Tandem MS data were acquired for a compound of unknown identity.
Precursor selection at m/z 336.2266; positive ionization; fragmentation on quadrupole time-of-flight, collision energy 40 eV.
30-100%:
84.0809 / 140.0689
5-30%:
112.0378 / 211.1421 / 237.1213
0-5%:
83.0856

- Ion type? [M+H]+
- Molecular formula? C16H28F3N3O
- Structure, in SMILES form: CCN(CC1CCN(C(=O)NC2CCCCC2)C1)CC(F)(F)F
